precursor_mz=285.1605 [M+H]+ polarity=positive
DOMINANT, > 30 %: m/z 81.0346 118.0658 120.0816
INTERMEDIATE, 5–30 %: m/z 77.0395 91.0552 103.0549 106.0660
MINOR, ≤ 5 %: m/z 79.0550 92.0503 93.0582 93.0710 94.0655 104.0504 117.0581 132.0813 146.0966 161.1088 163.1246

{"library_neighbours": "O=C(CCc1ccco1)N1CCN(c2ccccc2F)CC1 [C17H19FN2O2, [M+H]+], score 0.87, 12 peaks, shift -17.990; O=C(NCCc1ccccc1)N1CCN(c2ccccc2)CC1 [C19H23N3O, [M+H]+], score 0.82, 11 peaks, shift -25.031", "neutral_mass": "284.1525", "formula": "C17H20N2O2", "fragments": "120.0816 C8H10N+; 118.0658 C8H8N+; 106.0660 C7H8N+; 103.0549 C8H7+; 93.0582 C6H7N+; 91.0552 C7H7+; 81.0346 C5H5O+; 77.0395 C6H5+", "diagnostic_ions": "77.0395 = phenyl", "smiles": "O=C(CCc1ccco1)N1CCN(c2ccccc2)CC1", "instrument": "Bruker timsTOF Pro 2", "collision_energy": "60 eV", "ccs": "162.8"}
